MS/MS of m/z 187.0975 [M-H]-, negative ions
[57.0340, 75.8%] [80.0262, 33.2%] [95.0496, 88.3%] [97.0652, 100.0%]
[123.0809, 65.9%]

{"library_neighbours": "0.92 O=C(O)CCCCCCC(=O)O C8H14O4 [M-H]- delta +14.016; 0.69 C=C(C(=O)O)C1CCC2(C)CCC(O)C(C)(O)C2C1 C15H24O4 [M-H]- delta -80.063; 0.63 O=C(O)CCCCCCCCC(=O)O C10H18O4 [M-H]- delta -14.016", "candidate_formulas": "C9H16O4 (-0.4 ppm)", "formula": "C9H16O4", "fragments": "123.0809 C8H11O-; 97.0652 C6H9O-; 95.0496 C6H7O-; 57.0340 C3H5O-", "groups": "carboxylic acid; long alkyl chain", "smiles": "O=C(O)CCCCCCCC(=O)O", "name": "azelaic acid", "reported_from": "Homo sapiens, Fritillaria monantha and 1 more", "instrument": "Orbitrap ID-X", "collision_energy": "NCE 60"}
